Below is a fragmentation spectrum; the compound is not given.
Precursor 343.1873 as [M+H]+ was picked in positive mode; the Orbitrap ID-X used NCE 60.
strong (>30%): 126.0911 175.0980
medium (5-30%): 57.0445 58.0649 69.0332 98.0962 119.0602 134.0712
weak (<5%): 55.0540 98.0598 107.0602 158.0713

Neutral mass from [M+H]+: 343.1873 - 1.0073 = 342.1800 Da.
22 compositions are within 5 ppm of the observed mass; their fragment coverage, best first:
C17H22N6O2 -1.2 ppm, 100%
C14H23FN6O3 -4.5 ppm, 99%
C17H30N2OS2 +0.2 ppm, 67%
C16H26N2O6 +2.7 ppm, 67%
In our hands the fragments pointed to C17H22N6O2: -1.2 ppm, RDBE 10.
How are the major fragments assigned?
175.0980 C9H11N4+, loss of C8H12N2O2
126.0911 C7H12NO+, loss of C10H11N5O
119.0602 C7H7N2+, loss of C10H16N4O2
98.0962 C6H12N+, loss of C11H11N5O2
69.0332 C4H5O+, loss of C13H18N6O
58.0649 C3H8N+, loss of C14H15N5O2
57.0445 C2H5N2+, loss of C15H18N4O2
The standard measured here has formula C17H22N6O2 and structure Cc1nc(-c2cccc(NC(=O)NC(C)CN3CCCC3=O)c2)n[nH]1.
